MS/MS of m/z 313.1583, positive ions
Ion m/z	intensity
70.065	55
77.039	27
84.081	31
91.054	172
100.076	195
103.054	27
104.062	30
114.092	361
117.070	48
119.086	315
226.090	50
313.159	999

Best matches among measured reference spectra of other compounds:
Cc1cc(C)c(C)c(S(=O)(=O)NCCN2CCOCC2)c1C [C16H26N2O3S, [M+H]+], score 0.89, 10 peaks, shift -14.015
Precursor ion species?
[M+H]+
What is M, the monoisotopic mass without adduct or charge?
312.1508
What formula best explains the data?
C15H24N2O3S
Give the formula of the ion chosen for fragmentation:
C15H25N2O3S+
Q: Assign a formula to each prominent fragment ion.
119.086 C9H11+, 114.092 C6H12NO+, 100.076 C5H10NO+
Molecular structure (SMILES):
Cc1cc(C)c(S(=O)(=O)NCCN2CCOCC2)cc1C
What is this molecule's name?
2,4,5-trimethyl-N-[2-(morpholin-4-yl)ethyl]benzene-1-sulfonamide
MS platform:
Bruker timsTOF Pro 2
CE:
stepped 20/40/60 eV
Collision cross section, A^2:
172.8
